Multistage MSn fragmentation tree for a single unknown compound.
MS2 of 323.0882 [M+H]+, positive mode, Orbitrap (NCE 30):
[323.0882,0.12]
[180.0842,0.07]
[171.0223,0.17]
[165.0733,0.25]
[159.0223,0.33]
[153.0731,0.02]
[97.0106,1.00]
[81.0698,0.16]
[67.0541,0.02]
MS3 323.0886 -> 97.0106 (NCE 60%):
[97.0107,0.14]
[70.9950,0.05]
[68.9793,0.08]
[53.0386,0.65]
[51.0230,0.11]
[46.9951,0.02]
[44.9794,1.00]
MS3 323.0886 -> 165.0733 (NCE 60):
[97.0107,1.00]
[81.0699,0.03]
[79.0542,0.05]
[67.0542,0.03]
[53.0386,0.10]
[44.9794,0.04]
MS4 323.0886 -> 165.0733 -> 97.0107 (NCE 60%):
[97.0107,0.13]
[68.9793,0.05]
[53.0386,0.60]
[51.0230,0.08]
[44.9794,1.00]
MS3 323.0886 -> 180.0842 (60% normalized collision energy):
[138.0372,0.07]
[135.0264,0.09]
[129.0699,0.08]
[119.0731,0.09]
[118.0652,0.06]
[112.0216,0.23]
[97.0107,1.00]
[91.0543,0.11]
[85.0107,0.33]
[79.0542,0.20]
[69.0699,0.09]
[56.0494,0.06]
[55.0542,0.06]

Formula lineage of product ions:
C15H19N2O2S2+ -(C10H14N2O2S)-> C5H5S+
C15H19N2O2S2+ -(C5H6N2O2S)-> C10H13S+ -(C5H8)-> C5H5S+
C15H19N2O2S2+ -(C5H5NO2S)-> C10H14NS+
Formula	C15H18N2O2S2
Smiles	O=S(=O)(NCC1(c2ccsc2)CCCC1)c1cccnc1
